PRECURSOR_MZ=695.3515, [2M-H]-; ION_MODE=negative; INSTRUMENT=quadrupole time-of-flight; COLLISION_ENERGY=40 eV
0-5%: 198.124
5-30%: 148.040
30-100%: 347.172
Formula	C17H24N4O4
Smiles	CN(C)C(=O)N1CCC(C(=O)NC(Cc2ccncc2)C(=O)O)CC1
